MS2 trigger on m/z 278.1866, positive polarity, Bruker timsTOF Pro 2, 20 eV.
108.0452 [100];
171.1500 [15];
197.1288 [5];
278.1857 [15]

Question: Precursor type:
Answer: [M+H]+
Question: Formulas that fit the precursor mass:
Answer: C15H23N3O2 (+1.1 ppm), C12H24FN3O3 (-3.1 ppm), C10H24ClN7 (+4.2 ppm), C13H28NO3P (-4.9 ppm), C8H20FN9O (+6.6 ppm); 8 CHNOPSFCl formulas within 10 ppm
Question: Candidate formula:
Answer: C15H23N3O2
Question: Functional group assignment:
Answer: amide, lactam
Question: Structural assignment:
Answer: Cc1cc[nH]c1C(=O)NC1CCC(=O)NC1C(C)(C)C
